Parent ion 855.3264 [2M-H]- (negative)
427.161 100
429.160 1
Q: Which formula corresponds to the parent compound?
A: C19H23F3N4O4
Q: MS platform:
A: Bruker timsTOF Pro 2
Q: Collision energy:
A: 40 eV
Q: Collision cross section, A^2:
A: 293.0
